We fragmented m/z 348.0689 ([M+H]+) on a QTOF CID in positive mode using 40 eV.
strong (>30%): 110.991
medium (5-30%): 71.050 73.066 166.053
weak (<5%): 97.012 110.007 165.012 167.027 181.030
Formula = C12H17N3O5S2
Name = 1,3-dimethoxy-N-{[5-(thiophen-2-yl)-1,2,4-oxadiazol-3-yl]methyl}propane-2-sulfonamide
Smiles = COCC(COC)S(=O)(=O)NCc1noc(-c2cccs2)n1
